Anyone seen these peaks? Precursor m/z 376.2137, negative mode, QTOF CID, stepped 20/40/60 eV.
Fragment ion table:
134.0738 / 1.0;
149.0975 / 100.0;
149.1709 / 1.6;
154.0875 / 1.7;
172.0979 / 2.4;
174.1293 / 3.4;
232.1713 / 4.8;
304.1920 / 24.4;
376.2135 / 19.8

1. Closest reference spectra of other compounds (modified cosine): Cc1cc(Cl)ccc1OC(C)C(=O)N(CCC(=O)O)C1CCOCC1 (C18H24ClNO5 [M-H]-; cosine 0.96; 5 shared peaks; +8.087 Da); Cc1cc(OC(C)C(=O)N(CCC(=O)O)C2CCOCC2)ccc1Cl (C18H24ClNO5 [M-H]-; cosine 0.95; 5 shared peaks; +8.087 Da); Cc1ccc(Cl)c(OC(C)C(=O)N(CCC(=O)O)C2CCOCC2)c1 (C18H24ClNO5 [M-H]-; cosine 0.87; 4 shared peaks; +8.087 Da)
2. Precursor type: [M-H]-
3. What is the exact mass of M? 377.2202
4. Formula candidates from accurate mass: C22H35NS2 (-0.3 ppm), C14H28F5N5O (-1.1 ppm), C21H31NO5 (+2.0 ppm); 33 CHNOPSFCl formulas within 10 ppm
5. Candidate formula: C21H31NO5
6. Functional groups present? carboxylic acid, amide, benzene ring
7. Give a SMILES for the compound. C(C)(Oc1cc(C)ccc1C(C)C)C(=O)N(CCC(=O)O)C1CCOCC1
